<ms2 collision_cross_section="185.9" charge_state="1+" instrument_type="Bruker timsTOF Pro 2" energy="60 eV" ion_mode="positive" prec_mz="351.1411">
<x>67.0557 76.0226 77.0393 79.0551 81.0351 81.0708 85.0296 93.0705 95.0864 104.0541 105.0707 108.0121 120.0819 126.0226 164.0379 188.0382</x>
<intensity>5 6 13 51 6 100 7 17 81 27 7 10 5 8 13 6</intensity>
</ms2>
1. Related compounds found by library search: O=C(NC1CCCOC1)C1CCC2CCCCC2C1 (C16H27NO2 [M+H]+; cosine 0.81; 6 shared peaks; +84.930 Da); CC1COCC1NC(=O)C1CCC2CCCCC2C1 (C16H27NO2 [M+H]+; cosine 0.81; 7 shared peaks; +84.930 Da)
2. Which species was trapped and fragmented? [M+H]+
3. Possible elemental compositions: C10H14F4N10 (-0.2 ppm), C14H26N2O4S2 (+1.2 ppm), C22H19FO3 (+5.7 ppm), C14H26F4OS2 (-6.6 ppm); 77 CHNOPSFCl formulas within 10 ppm
4. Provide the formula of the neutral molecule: C14H26N2O4S2
5. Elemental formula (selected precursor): C14H27N2O4S2+
6. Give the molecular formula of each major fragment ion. 104.0541 C4H10NS+, 95.0864 C7H11+, 93.0705 C7H9+, 81.0708 C6H9+, 79.0551 C6H7+
7. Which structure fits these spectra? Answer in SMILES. CC1CCC(CCC(=O)NCCS(=O)(=O)N2CCSCC2)O1
